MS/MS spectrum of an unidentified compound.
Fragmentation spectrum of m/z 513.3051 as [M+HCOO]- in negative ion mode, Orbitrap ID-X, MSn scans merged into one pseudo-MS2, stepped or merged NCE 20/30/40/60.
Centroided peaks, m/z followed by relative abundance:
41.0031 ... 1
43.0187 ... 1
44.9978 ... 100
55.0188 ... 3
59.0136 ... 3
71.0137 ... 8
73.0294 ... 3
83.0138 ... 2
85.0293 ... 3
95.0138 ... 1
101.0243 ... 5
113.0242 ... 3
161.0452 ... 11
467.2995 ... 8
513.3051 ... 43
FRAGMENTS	467.2995 C26H43O7-, 161.0452 C6H9O5-, 101.0243 C4H5O3-, 71.0137 C3H3O2-, 44.9978 CHO2-
FORMULA	C26H44O7
CLASS	Prenol lipids / Terpene glycosides
NP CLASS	Terpenoids > Diterpenoids > Kaurane and Phyllocladane diterpenoids
GROUPS	alcohol; glycoside
SMILES	CC1(O)CC23CCC4C(C)(C)C(OC5OC(CO)C(O)C(O)C5O)CCC4(C)C2CCC1C3
REPORTED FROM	Smallanthus macvaughii
